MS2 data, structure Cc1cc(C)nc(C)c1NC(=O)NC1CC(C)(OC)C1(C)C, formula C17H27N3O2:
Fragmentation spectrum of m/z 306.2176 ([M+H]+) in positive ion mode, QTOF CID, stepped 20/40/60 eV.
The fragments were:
Short (below 5%)	94.066 / 110.097
Medium (5-30%)	137.108 / 135.092
Tall (above 30% of base peak)	163.087 / 306.218
CCS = 182.8
